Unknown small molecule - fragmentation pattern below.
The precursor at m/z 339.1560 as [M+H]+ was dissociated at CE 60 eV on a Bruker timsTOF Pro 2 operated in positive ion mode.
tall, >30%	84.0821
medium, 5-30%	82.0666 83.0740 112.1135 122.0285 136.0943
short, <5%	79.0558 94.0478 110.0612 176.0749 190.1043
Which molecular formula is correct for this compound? C14H24F2N2O3S
SMILES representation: CCS(=O)(=O)N1CCCC(C(=O)N2CC(C)(CC(F)F)C2)C1
